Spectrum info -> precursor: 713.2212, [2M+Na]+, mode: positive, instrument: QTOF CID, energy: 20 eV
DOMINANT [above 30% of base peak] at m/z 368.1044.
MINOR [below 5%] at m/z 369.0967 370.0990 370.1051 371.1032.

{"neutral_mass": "345.1147", "formula": "C17H19N3O3S"}
